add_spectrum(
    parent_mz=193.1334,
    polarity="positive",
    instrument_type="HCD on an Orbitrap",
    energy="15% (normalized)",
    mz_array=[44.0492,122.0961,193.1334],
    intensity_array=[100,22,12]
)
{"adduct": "[M+H]+", "neutral_mass": "192.1263", "candidate_formulas": "C11H16N2O (-0.7 ppm)", "formula": "C11H16N2O", "precursor_ion": "C11H17N2O+", "fragments": "122.0961 C8H12N+, 44.0492 C2H6N+", "class": "Benzenoids > Benzene and substituted derivatives > Xylenes", "name": "tocainide", "smiles": "Cc1cccc(C)c1NC(=O)C(C)N"}
